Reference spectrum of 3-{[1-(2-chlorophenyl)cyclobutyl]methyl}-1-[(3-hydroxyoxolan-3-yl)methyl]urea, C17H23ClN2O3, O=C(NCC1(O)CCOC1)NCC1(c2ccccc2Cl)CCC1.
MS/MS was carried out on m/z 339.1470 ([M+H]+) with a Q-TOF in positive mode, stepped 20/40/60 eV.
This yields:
strong, above 30% of base peak: 100.0770 [C5H10NO+], 118.0872 [C5H12NO2+], 125.0162 [C7H6Cl+], 339.1486 [C17H24ClN2O3+] | medium, 5-30%: 82.0664 [C5H8N+], 83.0507 [C5H7O+], 196.0891 [C11H15ClN+], 321.1372 [C17H22ClN2O2+]
